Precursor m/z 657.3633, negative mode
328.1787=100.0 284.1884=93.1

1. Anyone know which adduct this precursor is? [2M-H]-
2. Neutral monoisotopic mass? 329.1852
3. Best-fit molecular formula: C17H23N5O2
4. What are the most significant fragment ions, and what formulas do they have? 328.1787 C17H22N5O2-, 284.1884 C16H22N5-
5. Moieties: carboxylic acid; pyrrolidine; pyrimidine
6. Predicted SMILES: CCCc1cc(N2CC3CCCCC3(C(=O)O)C2)n2ncnc2n1
7. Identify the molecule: rac-(3aR,7aR)-2-{5-propyl-[1,2,4]triazolo[1,5-a]pyrimidin-7-yl}-octahydro-1H-isoindole-3a-carboxylic acid
8. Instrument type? Bruker timsTOF Pro 2
9. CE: 40 eV
10. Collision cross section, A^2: 253.2
